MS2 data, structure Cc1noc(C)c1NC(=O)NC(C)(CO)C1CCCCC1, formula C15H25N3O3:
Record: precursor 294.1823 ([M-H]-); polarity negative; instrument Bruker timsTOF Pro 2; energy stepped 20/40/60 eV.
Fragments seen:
m/z 112.003 (0.06)  149.001 (0.05)  182.119 (1.00)  294.184 (0.09)
Collision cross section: 183.0
